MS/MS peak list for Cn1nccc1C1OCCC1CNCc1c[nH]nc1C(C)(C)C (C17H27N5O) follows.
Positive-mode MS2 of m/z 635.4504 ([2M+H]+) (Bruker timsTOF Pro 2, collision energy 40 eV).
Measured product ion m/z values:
[137.108,100]
[153.104,2]
[182.129,72]
[289.203,9]
[318.230,35]
Collision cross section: 249.6
